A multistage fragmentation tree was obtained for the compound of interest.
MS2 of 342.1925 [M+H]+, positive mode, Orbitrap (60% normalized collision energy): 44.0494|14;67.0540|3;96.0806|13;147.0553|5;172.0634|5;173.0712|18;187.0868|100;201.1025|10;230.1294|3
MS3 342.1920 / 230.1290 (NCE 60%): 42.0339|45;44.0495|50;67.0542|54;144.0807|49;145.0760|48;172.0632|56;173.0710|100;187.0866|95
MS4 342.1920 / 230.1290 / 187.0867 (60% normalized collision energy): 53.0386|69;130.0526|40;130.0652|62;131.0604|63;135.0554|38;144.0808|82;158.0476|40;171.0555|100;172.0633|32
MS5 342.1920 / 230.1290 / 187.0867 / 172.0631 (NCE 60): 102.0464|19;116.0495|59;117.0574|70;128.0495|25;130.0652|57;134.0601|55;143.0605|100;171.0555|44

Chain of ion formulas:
C18H24N5O2+, minus C5H8N2O gives C13H16N3O+, minus C2H5N gives C11H11N2O+, minus CH3 gives C10H8N2O+
Candidate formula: C18H23N5O2. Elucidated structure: CC(C)c1noc(CN2CCC(n3c(=O)[nH]c4ccccc43)CC2)n1.
